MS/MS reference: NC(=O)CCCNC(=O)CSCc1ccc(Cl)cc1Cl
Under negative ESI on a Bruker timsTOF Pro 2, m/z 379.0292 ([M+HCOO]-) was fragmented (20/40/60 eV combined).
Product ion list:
82.031;4 | 84.044;2 | 101.073;12 | 125.073;72 | 174.047;100 | 297.045;3 | 333.023;88 | 335.057;2
Ion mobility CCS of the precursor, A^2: 183.6
